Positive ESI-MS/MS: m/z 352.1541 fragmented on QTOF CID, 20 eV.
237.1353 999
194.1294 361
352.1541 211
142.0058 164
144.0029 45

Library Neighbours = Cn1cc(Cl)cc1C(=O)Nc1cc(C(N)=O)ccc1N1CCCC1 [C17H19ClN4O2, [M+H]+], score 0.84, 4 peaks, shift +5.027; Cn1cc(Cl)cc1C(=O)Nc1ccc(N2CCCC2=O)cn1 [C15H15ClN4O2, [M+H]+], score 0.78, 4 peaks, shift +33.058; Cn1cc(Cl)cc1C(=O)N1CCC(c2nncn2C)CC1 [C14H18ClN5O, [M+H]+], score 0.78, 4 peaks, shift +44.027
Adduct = [M+H]+
Neutral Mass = 351.1462
Formula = C16H22ClN5O2
Smiles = Cn1cc(Cl)cc1C(=O)NC1CCCCC1Cc1n[nH]c(=O)n1C
